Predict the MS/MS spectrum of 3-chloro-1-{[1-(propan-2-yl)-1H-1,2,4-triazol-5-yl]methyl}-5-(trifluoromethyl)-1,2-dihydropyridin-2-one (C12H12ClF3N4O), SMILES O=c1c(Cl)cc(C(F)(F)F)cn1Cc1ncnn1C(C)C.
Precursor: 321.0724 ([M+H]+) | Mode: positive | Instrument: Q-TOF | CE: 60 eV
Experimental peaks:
Ion m/z,Abund,Annotation
82.0403,100,C3H4N3+
96.0561,3,C4H6N3+
159.9769,13,
162.0173,3,C6H3F3NO+
177.9868,5,C6H3ClF2NO+
179.9831,90,C6H2ClF3N+
197.9933,96,C6H4ClF3NO+
CCS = 166.3
